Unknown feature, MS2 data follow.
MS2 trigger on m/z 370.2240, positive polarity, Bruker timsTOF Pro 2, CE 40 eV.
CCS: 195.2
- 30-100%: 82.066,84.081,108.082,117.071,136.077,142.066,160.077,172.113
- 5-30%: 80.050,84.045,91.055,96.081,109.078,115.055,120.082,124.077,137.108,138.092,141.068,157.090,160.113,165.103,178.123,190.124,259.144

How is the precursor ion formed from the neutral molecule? [M+H]+
Provide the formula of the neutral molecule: C20H27N5O2
SMILES: Cc1c(C(=O)N2CCOC(C)(c3ccccc3)C2)nnn1C1CCNCC1
